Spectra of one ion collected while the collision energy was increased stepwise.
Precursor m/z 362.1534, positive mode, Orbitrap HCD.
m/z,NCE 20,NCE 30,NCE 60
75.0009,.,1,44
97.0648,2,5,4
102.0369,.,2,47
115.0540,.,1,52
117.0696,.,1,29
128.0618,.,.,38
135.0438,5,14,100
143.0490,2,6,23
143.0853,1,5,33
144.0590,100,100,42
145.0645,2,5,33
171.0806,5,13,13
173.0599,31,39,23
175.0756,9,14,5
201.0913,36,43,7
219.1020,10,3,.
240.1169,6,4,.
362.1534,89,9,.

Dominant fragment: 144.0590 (C5H10N3S+) at low energy, 135.0438 (C8H7O2+) at high energy.
ADDUCT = [M+H]+
FRAGMENTS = 201.0913 C13H13O2+; 175.0756 C11H11O2+; 173.0599 C11H9O2+; 171.0806 C12H11O+; 145.0645 C10H9O+; 144.0590 C5H10N3S+; 143.0853 C11H11+; 143.0490 C10H7O+
FORMULA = C18H23N3O3S
SMILES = CCCc1nsc(NCC2(c3ccc4c(c3)OCO4)CCOCC2)n1
